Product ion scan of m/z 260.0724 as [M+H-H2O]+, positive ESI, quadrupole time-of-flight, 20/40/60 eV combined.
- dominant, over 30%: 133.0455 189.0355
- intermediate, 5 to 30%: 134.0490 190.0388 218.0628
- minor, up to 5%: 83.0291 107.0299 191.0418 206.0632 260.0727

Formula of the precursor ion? C14H11FNO3+
Peak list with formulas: 218.0628 C12H9FNO2+, 206.0632 C11H9FNO2+, 189.0355 C11H6FO2+, 133.0455 C9H6F+
m/z 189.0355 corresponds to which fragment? C11H6FO2+
The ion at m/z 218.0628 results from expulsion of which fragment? C2H2O
Which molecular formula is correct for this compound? C14H12FNO4
Which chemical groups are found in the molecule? carboxylic acid; amide; benzene ring; furan; aryl fluoride
SMILES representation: O=C(O)CCNC(=O)c1ccc(-c2ccc(F)cc2)o1
Best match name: 3-{[5-(4-fluorophenyl)furan-2-yl]formamido}propanoic acid
